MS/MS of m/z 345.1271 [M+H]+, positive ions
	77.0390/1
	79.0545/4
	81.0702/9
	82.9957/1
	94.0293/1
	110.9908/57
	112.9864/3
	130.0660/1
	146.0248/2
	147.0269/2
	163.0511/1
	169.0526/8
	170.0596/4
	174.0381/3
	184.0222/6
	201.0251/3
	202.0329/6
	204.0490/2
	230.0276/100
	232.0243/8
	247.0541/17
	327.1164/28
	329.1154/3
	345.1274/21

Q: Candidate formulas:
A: C8H16ClF3N10 (-0.5 ppm), C18H20N2O3S (+1.0 ppm), C13H21ClN6OS (+3.5 ppm), C18H20F4S (-6.9 ppm); 80 CHNOPSFCl formulas within 10 ppm
Q: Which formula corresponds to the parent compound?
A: C18H20N2O3S
Q: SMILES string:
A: O=C(NC1CCC(O)CC1)c1cccc(NC(=O)c2cccs2)c1
Q: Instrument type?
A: Bruker timsTOF Pro 2
Q: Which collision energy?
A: 20/40/60 eV combined
Q: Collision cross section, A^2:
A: 190.9
